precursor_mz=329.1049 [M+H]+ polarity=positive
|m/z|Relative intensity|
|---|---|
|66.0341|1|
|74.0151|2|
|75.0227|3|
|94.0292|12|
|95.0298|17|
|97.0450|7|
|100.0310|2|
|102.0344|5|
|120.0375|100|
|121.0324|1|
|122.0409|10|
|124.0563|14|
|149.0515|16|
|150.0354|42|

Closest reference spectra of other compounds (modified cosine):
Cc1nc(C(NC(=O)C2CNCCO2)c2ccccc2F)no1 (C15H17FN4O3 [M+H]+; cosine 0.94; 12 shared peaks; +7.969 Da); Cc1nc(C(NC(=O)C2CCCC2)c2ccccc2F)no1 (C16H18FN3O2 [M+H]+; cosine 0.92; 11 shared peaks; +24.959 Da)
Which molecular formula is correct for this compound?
C16H13FN4O3
So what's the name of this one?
N-[(2-fluorophenyl)(5-methyl-1,2,4-oxadiazol-3-yl)methyl]-3-hydroxypyridine-2-carboxamide
What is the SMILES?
Cc1nc(C(NC(=O)c2ncccc2O)c2ccccc2F)no1
Which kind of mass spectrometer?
Bruker timsTOF Pro 2
Collision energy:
60 eV
Collision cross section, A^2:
174.3
